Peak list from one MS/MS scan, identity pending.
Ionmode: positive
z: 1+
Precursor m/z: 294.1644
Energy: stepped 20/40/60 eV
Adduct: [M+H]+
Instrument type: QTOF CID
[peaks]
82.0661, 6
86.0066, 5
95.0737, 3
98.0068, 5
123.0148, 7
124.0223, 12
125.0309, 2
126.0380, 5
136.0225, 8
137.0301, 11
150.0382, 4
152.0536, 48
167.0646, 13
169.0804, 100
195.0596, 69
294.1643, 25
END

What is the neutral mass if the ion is [M+H]+? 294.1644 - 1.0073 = 293.1571 Da.
18 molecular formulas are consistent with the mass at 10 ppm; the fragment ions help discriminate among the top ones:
C15H23N3OS +3.2 ppm, 99%
C14H25ClFNO2 +4.6 ppm, 64%
C8H20FN9S +8.5 ppm, 72%
Fragment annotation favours C15H23N3OS, with a +3.2 ppm error and RDBE of 6.
Fragment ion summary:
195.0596 C9H11N2OS+, loss of C6H13N
169.0804 C8H13N2S+, loss of C7H11NO
167.0646 C8H11N2S+, loss of C7H13NO
152.0536 C8H10NS+, loss of C7H14N2O
137.0301 C7H7NS+, loss of C8H17N2O
136.0225 C7H6NS+, loss of C8H18N2O
124.0223 C6H6NS+, loss of C9H18N2O
123.0148 C6H5NS+, loss of C9H19N2O
82.0661 C5H8N+, loss of C10H16N2OS
Annotation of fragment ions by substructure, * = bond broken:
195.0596 *C(=O)N1CCC(c2nccs2)CC1
169.0804 *N1CCC(c2nccs2)CC1
167.0646 *N1CCC(c2nccs2)CC1
152.0536 *CCC(CC*)c1nccs1
It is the C15H23N3OS compound drawn as O=C(NC1CCCCC1)N1CCC(c2nccs2)CC1.
